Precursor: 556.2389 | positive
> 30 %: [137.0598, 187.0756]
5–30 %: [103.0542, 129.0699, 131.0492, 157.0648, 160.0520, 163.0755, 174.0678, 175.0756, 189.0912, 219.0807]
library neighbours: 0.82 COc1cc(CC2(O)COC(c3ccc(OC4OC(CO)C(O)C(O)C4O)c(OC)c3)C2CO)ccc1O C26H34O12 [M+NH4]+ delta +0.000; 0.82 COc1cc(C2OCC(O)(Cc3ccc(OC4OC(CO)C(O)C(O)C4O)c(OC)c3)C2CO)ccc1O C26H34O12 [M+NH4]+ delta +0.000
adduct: [M+NH4]+
formula: C26H34O12
class: Lignans, neolignans and related compounds > Lignan glycosides
np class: Shikimates and Phenylpropanoids > Lignans
smiles: c1cc(O)c(OC)cc1C(O)C1COC(c2ccc(OC3OC(CO)C(O)C(O)C3O)c(OC)c2)C1CO
name: challenge-125
instrument: Orbitrap ID-X
collision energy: 60% (normalized)
